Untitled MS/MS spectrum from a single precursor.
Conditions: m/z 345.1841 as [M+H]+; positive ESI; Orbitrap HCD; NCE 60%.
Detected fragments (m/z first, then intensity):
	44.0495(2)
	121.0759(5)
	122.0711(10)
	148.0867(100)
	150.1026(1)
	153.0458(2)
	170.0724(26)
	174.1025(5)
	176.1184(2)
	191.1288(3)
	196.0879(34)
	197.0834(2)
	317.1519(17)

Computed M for [M+H]+: 345.1841 - 1.0073 = 344.1768
Accurate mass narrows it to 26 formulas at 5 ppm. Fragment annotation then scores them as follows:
C19H25ClN4 +0.1 ppm, 99%
C14H22F2N6O2 -1.2 ppm, 100%
C17H21FN6O +2.1 ppm, 100%
C15H26FN4O2P -2.7 ppm, 92%
Spectrum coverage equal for C17H21FN6O and C14H22F2N6O2. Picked C17H21FN6O, +2.1 ppm, RDBE 10.
Fragment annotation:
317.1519 C15H18FN6O+, loss of ethylene (C2H4)
196.0879 C9H11FN3O+, loss of C8H11N3
170.0724 C7H9FN3O+, loss of C10H13N3
148.0867 C8H10N3+, loss of C9H12FN3O
122.0711 C6H8N3+, loss of C11H14FN3O
Cleavage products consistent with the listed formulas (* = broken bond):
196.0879 *CCN(CC*)c1nc(C)c(F)c(=O)[nH]1
148.0867 *N(*)c1cc(C2CCC2)ncn1
The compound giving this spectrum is 2-[4-(6-cyclobutylpyrimidin-4-yl)piperazin-1-yl]-5-fluoro-6-methyl-3,4-dihydropyrimidin-4-one, C17H21FN6O, SMILES Cc1nc(N2CCN(c3cc(C4CCC4)ncn3)CC2)[nH]c(=O)c1F.
